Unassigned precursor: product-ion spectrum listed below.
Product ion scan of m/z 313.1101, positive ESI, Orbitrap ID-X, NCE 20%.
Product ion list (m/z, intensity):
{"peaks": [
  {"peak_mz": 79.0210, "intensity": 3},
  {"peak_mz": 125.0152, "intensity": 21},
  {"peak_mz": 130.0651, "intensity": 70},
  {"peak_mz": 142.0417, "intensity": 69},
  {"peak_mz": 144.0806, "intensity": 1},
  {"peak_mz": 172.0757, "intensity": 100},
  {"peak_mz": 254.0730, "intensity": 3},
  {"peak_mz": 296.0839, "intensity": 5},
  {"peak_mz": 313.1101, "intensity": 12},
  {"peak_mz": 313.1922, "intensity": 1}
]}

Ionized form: [M+H]+. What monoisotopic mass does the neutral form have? 312.1029. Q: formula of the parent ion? C18H18ClN2O+. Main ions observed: 296.0839 C18H15ClNO+, 172.0757 C11H10NO+, 142.0417 C7H9ClN+, 130.0651 C9H8N+, 125.0152 C7H6Cl+. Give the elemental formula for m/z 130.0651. C9H8N+. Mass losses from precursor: H3N (ammonia) to 296.0839. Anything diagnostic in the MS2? 125.0152 = chlorobenzyl. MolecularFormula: C18H17ClN2O. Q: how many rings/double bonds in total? 11. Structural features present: amide; benzene ring; indole; aryl chloride. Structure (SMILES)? C(=O)(CCc1ccc2cc[nH]c2c1)NCc1cccc(Cl)c1. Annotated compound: N-[(3-CHLOROPHENYL)METHYL]-3-(1H-INDOL-6-YL)PROPANAMIDE.
